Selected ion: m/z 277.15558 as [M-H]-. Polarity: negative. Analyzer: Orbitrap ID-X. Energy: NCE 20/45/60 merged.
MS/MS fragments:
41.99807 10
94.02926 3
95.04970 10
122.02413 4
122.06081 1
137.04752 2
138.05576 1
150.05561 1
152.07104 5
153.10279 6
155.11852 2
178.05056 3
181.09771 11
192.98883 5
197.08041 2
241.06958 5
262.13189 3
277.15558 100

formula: C15H22N2O3
groups: amide; furan
smiles: Cc1coc(C)c1C(=O)NCC(=O)NC1CCCCC1
name: N-cyclohexyl-2-[(2,4-dimethylfuran-3-yl)formamido]acetamide
